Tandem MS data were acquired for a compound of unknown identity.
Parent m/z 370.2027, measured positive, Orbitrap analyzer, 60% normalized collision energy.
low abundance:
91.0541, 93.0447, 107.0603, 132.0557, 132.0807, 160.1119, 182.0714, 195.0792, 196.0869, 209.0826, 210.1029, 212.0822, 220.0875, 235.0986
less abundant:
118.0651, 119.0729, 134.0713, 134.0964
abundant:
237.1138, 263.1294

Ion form [M+H]+; neutral M computed as 370.2027 - 1.0073 = 369.1954.
Exam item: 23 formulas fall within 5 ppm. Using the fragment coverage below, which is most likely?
C23H23N5 +0.2 ppm, 99%
C19H28FNO5 +0.7 ppm, 74%
C12H28FN7O3S -1.1 ppm, 65%
C20H32FNS2 -1.6 ppm, 74%
C20H24FN5O -2.9 ppm, 100%
Equal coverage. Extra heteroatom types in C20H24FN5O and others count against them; C23H23N5 stands (+0.2 ppm, RDBE 15).
Main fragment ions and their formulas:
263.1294 C16H15N4+, loss of C7H9N
237.1138 C14H13N4+, loss of C9H11N
220.0875 C14H10N3+, loss of C9H14N2
209.0826 C12H9N4+, loss of C11H15N
195.0792 C12H9N3+, loss of C11H15N2
134.0964 C9H12N+, loss of C14H12N4
119.0729 C8H9N+, loss of C15H15N4
118.0651 C8H8N+, loss of C15H16N4
Fragment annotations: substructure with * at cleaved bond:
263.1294 *CCN(CC*)c1nccn2nc(-c3ccccc3)cc12
209.0826 *N(*)c1nccn2nc(-c3ccccc3)cc12
195.0792 *c1nccn2nc(-c3ccccc3)cc12
So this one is 1-(2-METHYLPHENYL)-4-{2-PHENYLPYRAZOLO[1,5-A]PYRAZIN-4-YL}PIPERAZINE, C23H23N5, with SMILES Cc1ccccc1N1CCN(c2nccn3nc(-c4ccccc4)cc23)CC1.
